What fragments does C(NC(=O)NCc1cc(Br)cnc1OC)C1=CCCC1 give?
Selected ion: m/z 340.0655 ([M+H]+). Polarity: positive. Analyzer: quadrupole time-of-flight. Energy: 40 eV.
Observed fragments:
big peaks (over 30%): m/z 169.9608 199.9714
mid-size peaks (5 to 30%): m/z 171.9763 187.9713 98.0967 81.0710 90.0345 91.0423 93.0575
small peaks (up to 5%): m/z 92.0493 142.9496
CCS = 168.8
